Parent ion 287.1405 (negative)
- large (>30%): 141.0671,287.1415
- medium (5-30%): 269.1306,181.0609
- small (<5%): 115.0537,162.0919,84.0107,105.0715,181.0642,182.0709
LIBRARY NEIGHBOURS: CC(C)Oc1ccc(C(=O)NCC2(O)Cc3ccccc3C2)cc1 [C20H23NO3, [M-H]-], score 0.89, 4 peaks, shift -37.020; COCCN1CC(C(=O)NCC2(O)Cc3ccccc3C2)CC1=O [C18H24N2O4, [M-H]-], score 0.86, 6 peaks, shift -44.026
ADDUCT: [M-H]-
NEUTRAL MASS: 288.1474
FORMULA: C16H20N2O3
FRAGMENTS: 269.1306 C16H17N2O2-; 181.0609 C8H9N2O3-; 141.0671 C6H9N2O2-; 115.0537 C9H7-
NAME: N-[(2-hydroxy-2,3-dihydro-1H-inden-2-yl)methyl]-1-methyl-5-oxopyrrolidine-2-carboxamide
SMILES: CN1C(=O)CCC1C(=O)NCC1(O)Cc2ccccc2C1
INSTRUMENT: Bruker timsTOF Pro 2
COLLISION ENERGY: stepped 20/40/60 eV
CCS: 172.3
